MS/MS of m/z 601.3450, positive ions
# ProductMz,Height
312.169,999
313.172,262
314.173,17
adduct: [2M+Na]+
formula: C16H23N3O2
instrument: Bruker timsTOF Pro 2
collision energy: 20/40/60 eV combined
ccs: 246.5
